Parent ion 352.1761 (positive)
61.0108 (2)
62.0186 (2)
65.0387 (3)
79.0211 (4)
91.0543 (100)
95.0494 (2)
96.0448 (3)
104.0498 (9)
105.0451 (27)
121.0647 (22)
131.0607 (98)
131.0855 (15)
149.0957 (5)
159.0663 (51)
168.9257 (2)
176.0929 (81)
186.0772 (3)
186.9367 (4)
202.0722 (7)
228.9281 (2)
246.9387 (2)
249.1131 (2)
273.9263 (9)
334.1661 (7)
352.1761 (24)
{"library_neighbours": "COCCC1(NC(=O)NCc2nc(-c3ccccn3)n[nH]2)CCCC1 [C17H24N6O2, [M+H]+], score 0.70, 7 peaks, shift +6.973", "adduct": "[M+H]+", "candidate_formulas": "C15H26FNO7 (-1.4 ppm), C19H21N5O2 (-2.0 ppm), C12H26F4N3O2P (-3.0 ppm), C12H26N5O5P (+4.7 ppm); 21 CHNOPSFCl formulas within 5 ppm", "formula": "C19H21N5O2", "fragments": "334.1661 C19H20N5O+, 202.0722 C9H8N5O+, 176.0929 C8H10N5+, 159.0663 C8H7N4+, 149.0957 C10H13O+, 131.0855 C10H11+, 96.0448 C5H6NO+, 91.0543 C7H7+", "diagnostic_ions": "91.0543 = benzyl/tropylium", "smiles": "CC(O)(CCc1ccccc1)C(=O)NCc1nc(-c2ccccn2)n[nH]1", "instrument": "Orbitrap ID-X", "collision_energy": "merged NCE 20/30/60"}
